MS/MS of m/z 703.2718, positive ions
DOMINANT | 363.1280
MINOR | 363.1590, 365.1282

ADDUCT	[2M+Na]+
NEUTRAL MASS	340.1399
FORMULA	C17H19F3N2O2
INSTRUMENT	Bruker timsTOF Pro 2
COLLISION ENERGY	stepped 20/40/60 eV
CCS	242.2
